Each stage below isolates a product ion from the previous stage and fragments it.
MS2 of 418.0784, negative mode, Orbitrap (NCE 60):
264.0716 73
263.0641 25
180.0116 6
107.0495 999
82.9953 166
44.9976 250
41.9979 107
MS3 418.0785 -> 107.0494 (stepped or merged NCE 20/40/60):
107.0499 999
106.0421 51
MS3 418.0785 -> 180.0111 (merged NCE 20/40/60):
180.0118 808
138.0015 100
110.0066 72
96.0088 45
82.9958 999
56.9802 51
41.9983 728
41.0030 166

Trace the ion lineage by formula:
C20H20NO5S2- -(C13H13NO4S2)-> C7H7O-
C20H20NO5S2- -(C12H14O3S)-> C8H6NO2S-
- What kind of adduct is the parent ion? [M+HCOO]-
- Which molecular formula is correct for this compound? C19H19NO3S2
- Canonical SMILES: Cc1ccccc1OCC(=O)NCC(O)(c1cccs1)c1cccs1
